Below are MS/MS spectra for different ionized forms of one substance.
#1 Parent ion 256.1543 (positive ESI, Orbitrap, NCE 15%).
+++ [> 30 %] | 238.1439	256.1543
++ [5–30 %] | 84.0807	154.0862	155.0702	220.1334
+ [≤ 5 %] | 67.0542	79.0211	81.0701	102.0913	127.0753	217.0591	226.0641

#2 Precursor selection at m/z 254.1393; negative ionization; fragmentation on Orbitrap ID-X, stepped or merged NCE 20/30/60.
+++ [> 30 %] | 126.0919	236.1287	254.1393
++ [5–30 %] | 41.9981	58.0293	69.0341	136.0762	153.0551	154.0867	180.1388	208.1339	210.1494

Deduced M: 255.1470 from 256.1543 as [M+H]+, 255.1466 from 254.1393 as [M-H]-.
{"formula": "C13H21NO4", "fragments": "from the [M-H]- precursor, 236.1287 C13H18NO3-, 210.1494 C12H20NO2-, 208.1339 C12H18NO2-, 126.0919 C7H12NO-, 41.9981 CNO-", "smiles": "O=C(O)C1CCCC(C(=O)NCC2(CO)CC2)C1", "name": "3-({[1-(hydroxymethyl)cyclopropyl]methyl}carbamoyl)cyclohexane-1-carboxylic acid"}
